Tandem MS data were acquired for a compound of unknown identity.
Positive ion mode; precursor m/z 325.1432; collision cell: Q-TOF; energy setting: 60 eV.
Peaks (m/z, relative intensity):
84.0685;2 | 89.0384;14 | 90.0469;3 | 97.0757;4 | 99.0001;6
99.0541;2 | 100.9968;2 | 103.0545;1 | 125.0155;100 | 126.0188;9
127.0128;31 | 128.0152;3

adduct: [M+H]+
neutral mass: 324.1353
precursor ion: C15H22ClN4O2+
fragments: 125.0155 C7H6Cl+, 97.0757 C5H9N2+, 90.0469 C7H6+, 89.0384 C7H5+
formula: C15H21ClN4O2
rdbe: 7
groups: amide, tertiary amine, urea, benzene ring, piperazine, aryl chloride
smiles: NC(=O)NC(=O)CCN1CCN(Cc2ccc(Cl)cc2)CC1
